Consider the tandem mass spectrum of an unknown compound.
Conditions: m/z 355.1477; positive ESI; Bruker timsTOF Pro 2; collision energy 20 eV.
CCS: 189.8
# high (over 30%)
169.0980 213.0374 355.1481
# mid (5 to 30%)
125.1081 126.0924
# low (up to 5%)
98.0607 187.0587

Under [M+H]+, neutral M equals 355.1477 - 1.0073 = 354.1404 Da.
Entry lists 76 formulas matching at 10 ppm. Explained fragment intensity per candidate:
C20H22N2O2S +0.6 ppm, 100%
C12H18N8O5 +1.2 ppm, 100%
C11H22N4O9 +4.9 ppm, 100%
The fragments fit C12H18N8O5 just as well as C20H22N2O2S, but the true formula is C20H22N2O2S (+0.6 ppm, RDBE 11).
Fragment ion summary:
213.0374 C13H9OS+, loss of C7H14N2O
169.0980 C8H13N2O2+, loss of C12H10S
126.0924 C7H12NO+, loss of C13H11NOS
125.1081 C7H13N2+, loss of C13H10O2S
Name: N-[3-(2-oxopyrrolidin-1-yl)propyl]-4H,5H-naphtho[1,2-b]thiophene-2-carboxamide; Formula: C20H22N2O2S; SMILES: O=C(NCCCN1CCCC1=O)c1cc2c(s1)-c1ccccc1CC2
